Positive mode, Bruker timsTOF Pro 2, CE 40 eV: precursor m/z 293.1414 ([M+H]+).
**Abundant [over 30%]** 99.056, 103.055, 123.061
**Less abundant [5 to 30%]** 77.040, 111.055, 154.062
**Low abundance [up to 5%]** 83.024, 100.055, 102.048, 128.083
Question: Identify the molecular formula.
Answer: C14H17FN4O2
Question: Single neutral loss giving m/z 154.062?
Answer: C8H10FN
Question: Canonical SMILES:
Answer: Cc1noc(CCNC(=O)NC(C)c2ccc(F)cc2)n1
Question: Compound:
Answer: 1-[1-(4-fluorophenyl)ethyl]-3-[2-(3-methyl-1,2,4-oxadiazol-5-yl)ethyl]urea
